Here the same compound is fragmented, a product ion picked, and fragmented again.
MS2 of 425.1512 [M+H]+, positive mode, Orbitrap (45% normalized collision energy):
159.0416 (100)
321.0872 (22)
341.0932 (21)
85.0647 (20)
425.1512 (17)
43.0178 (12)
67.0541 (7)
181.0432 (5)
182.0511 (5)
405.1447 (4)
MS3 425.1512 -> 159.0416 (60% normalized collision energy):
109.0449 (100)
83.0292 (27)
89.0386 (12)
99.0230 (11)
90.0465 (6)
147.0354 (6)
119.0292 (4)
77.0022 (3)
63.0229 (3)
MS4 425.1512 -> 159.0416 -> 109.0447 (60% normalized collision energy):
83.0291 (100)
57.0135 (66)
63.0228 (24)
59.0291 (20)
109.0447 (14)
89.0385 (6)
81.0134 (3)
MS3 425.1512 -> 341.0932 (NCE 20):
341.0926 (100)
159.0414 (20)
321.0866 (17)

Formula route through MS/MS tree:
C21H24F3N2O2S+ -(C13H18N2O2S)-> C8H6F3+ -(CF2)-> C7H6F+
C21H24F3N2O2S+ -(C5H8O)-> C16H16F3N2OS+
Q: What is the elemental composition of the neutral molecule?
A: C21H23F3N2O2S
Q: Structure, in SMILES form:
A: O=c1nc(SCc2ccc(C(F)(F)F)cc2)c2c(n1CC1CCCO1)CCCC2
